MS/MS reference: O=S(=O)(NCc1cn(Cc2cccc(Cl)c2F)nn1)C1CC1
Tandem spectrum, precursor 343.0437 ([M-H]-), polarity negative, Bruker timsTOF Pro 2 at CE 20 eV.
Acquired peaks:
79.981;3 105.002;7 120.013;100 128.991;3 162.011;3 171.023;2 210.024;8 237.035;4 343.044;32
